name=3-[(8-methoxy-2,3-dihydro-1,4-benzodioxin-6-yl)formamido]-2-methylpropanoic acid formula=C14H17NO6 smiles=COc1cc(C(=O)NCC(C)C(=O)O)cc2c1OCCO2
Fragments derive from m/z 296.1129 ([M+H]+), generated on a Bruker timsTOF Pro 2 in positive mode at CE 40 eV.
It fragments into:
Product m/z;Rel. Int.;label
193.0501;100;C10H9O4+
165.0552;45;C9H9O3+
137.0240;16;C7H5O3+
107.0135;9;C6H3O2+
109.0287;5;C6H5O2+
Collision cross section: 167.7
